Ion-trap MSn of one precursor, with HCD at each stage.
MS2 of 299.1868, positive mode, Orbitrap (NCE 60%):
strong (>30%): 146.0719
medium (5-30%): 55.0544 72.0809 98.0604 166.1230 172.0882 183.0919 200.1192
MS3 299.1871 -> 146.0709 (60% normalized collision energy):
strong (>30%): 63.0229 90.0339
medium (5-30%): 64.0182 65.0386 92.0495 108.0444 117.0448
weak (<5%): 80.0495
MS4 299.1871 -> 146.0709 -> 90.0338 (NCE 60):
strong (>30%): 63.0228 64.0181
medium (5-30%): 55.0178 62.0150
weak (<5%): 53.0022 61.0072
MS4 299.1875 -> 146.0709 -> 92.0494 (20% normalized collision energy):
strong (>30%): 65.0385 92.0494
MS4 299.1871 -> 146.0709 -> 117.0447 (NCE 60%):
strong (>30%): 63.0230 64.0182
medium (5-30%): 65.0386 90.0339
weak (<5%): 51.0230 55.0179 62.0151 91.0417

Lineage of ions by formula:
C17H23N4O+ -(C9H15NO)-> C8H8N3+ -(C2H4N2)-> C6H4N+
C17H23N4O+ -(C9H15NO)-> C8H8N3+ -(C2H2N2)-> C6H6N+
C17H23N4O+ -(C9H15NO)-> C8H8N3+ -(CH3N)-> C7H5N2+
Q: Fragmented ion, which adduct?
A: [M+H]+
Q: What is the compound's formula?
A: C17H22N4O
Q: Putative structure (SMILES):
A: Cc1ccc(C#N)c(N2CCC(C(=O)N3CCCC3)CC2)n1
